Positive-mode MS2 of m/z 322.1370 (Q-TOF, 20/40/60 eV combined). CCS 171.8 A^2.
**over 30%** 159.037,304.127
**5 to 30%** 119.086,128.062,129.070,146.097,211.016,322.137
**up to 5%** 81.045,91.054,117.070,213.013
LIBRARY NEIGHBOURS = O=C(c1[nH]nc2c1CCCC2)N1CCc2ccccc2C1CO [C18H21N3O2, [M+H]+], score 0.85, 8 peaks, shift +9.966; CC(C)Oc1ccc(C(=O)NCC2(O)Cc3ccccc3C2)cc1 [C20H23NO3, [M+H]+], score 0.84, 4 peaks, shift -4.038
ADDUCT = [M+H]+
FORMULA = C16H17F2N3O2
PRECURSOR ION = C16H18F2N3O2+
FRAGMENTS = 304.127 C16H16F2N3O+, 159.037 C6H5F2N2O+, 146.097 C10H12N+, 129.070 C10H9+, 128.062 C5H7FN3+, 119.086 C9H11+, 117.070 C9H9+, 91.054 C7H7+
RDBE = 9
SMILES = Cn1nc(C(=O)N2CCc3ccccc3C2CO)cc1C(F)F
NAME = {2-[5-(difluoromethyl)-1-methyl-1H-pyrazole-3-carbonyl]-1,2,3,4-tetrahydroisoquinolin-1-yl}methanol
